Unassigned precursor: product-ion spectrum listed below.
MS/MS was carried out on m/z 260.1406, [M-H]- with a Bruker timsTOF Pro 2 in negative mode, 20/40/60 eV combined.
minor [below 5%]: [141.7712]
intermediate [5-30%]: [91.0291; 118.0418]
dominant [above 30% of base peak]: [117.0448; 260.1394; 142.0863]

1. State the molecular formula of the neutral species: C14H19N3O2
2. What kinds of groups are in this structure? amide; alcohol; pyridine; imidazole
3. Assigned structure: CC(C)CC(CO)NC(=O)c1cnc2ccccn12
